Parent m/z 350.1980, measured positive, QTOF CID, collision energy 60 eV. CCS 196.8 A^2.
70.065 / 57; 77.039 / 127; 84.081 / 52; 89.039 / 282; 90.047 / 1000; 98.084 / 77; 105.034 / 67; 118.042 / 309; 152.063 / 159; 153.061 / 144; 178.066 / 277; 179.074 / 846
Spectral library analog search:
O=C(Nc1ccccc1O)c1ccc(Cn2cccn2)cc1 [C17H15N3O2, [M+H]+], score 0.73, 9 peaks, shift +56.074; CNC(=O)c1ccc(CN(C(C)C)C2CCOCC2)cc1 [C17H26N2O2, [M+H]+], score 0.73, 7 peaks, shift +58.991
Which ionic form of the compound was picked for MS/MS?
[M+H]+
Candidate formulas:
C20H23N5O (+1.3 ppm), C12H27F4N5S (-4.6 ppm), C15H23F4N5 (+5.1 ppm), C17H33ClNO2P (-8.6 ppm); 30 CHNOPSFCl formulas within 10 ppm
Elemental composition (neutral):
C20H23N5O
Functional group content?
amide, tertiary amine, benzene ring, piperazine
Connectivity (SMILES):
CC1CN(C)CCN1C(=O)c1ccc(Cn2nnc3ccccc32)cc1
